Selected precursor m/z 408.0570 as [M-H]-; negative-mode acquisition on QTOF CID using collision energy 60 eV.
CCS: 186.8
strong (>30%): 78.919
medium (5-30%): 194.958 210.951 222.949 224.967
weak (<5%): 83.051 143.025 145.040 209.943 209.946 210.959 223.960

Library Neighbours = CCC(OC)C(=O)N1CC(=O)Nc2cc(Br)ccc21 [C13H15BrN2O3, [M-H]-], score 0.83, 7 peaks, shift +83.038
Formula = C17H20BrN3O4
Fragments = 224.967 C8H6BrN2O-; 222.949 C8H4BrN2O-; 78.919 Br-
Rdbe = 9
Groups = amide, lactam, carbamate, benzene ring, piperidine, aryl bromide
Smiles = CCOC(=O)N1CCCC(C(=O)N2CC(=O)Nc3cc(Br)ccc32)C1
